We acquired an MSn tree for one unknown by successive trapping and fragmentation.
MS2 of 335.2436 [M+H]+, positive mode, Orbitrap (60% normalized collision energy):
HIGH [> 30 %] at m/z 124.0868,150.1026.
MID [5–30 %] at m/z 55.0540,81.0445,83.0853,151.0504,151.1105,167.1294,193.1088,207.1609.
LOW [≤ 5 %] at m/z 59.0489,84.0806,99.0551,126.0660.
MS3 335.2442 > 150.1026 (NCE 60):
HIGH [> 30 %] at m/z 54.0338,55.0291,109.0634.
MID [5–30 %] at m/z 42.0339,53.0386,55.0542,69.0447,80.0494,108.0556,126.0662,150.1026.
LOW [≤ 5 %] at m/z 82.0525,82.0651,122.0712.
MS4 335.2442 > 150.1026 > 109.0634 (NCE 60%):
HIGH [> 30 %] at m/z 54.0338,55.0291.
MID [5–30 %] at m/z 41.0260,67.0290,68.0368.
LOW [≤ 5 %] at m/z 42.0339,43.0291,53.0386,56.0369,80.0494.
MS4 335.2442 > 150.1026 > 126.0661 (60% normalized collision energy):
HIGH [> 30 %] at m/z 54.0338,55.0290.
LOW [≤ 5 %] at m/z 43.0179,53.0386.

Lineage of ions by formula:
C18H31N4O2+ -(C10H19NO2)-> C8H12N3+ -(C3H5)-> C5H7N3+
Q: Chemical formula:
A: C18H30N4O2
Q: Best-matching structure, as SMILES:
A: CCC(OC1CCCCC1)C(=O)NC(C)c1nnc2n1CCCC2
